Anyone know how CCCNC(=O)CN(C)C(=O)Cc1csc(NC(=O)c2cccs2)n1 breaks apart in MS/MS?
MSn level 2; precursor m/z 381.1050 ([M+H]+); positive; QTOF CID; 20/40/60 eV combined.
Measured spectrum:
#1 (110.9903, 100)
#2 (112.9861, 5)
#3 (131.1184, 10)
#4 (195.9890, 2)
#5 (223.0001, 14)
#6 (232.9841, 3)
#7 (250.9949, 43)
#8 (252.9916, 5)
#9 (294.0368, 32)
#10 (296.0336, 3)
#11 (322.0319, 45)
#12 (324.0283, 5)
#13 (381.1050, 8)
Ion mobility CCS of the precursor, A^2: 185.5
